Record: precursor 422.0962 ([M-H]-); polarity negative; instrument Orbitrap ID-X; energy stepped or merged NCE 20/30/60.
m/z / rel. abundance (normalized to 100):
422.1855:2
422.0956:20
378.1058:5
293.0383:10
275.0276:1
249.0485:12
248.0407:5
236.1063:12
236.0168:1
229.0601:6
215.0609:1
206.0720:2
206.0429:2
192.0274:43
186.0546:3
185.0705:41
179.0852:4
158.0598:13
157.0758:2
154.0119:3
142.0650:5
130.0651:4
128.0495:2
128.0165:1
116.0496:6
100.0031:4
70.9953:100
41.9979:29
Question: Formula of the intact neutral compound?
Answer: C22H18FN3O3S
Question: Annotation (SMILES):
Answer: Cc1nc(-c2ccc(F)cc2)sc1C(=O)NC(Cc1c[nH]c2ccccc12)C(=O)O
